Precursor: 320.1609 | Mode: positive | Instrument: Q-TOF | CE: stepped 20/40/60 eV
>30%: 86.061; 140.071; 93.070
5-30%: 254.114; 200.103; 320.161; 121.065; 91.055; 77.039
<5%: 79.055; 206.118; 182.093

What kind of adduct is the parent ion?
[M+H]+
Candidate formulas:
C16H21N3O4 (+1.3 ppm), C14H23F2N3OS (+2.0 ppm), C19H20F3N (-3.6 ppm), C11H21F4N3O3 (+5.4 ppm); 30 CHNOPSFCl formulas within 10 ppm
Which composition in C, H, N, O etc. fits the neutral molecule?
C16H21N3O4
Molecular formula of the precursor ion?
C16H22N3O4+
Structure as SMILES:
C1COCC(c2noc(COC)n2)N1C(=O)C1CC2C=CC1C2
